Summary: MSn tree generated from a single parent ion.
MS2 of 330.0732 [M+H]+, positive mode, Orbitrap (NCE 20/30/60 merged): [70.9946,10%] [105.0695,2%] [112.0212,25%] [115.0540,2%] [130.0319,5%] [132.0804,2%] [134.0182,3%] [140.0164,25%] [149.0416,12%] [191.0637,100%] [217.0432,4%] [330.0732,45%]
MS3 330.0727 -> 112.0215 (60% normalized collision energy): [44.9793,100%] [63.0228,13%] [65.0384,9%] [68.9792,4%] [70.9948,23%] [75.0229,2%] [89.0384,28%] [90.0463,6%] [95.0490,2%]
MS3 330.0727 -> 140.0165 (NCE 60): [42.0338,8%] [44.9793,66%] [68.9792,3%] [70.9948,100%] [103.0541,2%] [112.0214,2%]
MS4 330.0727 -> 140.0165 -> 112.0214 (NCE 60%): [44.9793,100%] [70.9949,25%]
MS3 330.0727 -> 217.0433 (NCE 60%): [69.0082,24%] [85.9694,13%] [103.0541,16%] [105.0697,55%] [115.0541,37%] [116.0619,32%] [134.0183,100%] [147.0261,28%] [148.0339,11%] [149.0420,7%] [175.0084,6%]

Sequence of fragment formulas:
C16H16N3OS2+ -(C11H10N2OS)-> C5H6NS+
C16H16N3OS2+ -(C10H10N2S)-> C6H6NOS+ -(CO)-> C5H6NS+
C16H16N3OS2+ -(C5H7NS)-> C11H9N2OS+
{"formula": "C16H15N3OS2", "name": "2-(2-METHYL-1,3-THIAZOL-4-YL)-N-(5-METHYL-4-PHENYL-1,3-THIAZOL-2-YL)ACETAMIDE", "smiles": "Cc1nc(CC(=O)Nc2nc(-c3ccccc3)c(C)s2)cs1"}
